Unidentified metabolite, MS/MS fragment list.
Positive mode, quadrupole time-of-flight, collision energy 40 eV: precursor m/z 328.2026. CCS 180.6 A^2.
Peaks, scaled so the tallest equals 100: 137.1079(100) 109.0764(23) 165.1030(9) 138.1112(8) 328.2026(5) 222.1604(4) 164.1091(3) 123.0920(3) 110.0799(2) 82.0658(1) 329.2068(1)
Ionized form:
[M+H]+
Neutral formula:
C19H25N3O2
Identify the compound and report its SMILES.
CCn1nc(C)c(CC(=O)N2Cc3ccccc3OCC2C)c1C
Molecule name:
2-(1-ethyl-3,5-dimethyl-1H-pyrazol-4-yl)-1-(3-methyl-2,3,4,5-tetrahydro-1,4-benzoxazepin-4-yl)ethan-1-one
